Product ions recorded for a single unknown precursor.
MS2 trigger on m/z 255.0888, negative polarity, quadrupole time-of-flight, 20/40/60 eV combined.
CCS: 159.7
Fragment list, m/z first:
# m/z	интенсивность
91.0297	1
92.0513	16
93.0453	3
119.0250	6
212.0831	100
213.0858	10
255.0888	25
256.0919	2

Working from [M-H]-: M = 255.0888 + 1.0073 = 256.0961 Da.
10 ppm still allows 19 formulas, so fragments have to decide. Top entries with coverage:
C13H12N4O2 +0.2 ppm, 91%
C10H13FN4O3 -4.3 ppm, 91%
C11H17N2O3P -6.3 ppm, 91%
C12H17ClN2O2 -6.9 ppm, 91%
Parsimony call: C13H12N4O2 (+0.2 ppm, RDBE 10) beats C10H13FN4O3, which covers the fragments equally but needs more heteroatom kinds.
Main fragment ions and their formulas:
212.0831 C12H10N3O-, loss of isocyanic acid (CHNO)
119.0250 C6H3N2O-, loss of C7H8N2O
93.0453 C5H5N2-, loss of C8H6N2O2
92.0513 C6H6N-, loss of C7H5N3O2
Proposed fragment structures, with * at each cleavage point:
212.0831 *c1cccc(NC(=O)c2cccnc2C)n1
119.0250 *c1cccc(C(N)=O)n1
93.0453 *Nc1cccc(*)n1
92.0513 *c1cccnc1C
Conclusion: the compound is Cc1ncccc1C(=O)Nc1cccc(C(N)=O)n1, formula C13H12N4O2.
